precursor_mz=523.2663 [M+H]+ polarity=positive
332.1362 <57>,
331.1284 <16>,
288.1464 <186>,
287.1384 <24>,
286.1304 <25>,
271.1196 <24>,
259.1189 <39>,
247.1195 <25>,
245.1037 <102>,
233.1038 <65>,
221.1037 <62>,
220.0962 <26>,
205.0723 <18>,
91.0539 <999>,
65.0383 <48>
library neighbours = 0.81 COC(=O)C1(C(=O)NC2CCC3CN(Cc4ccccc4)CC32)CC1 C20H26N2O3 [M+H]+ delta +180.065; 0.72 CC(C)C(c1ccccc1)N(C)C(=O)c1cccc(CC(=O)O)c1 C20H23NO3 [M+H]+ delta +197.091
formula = C27H34N6O5
precursor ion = C27H35N6O5+
diagnostic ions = 91.0539 = benzyl/tropylium
smiles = COc1cc2nc(N3CCN(C(=O)OCc4ccccc4)C(C(=O)NC(C)(C)C)C3)nc(N)c2cc1OC
instrument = Orbitrap ID-X
collision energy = NCE 60
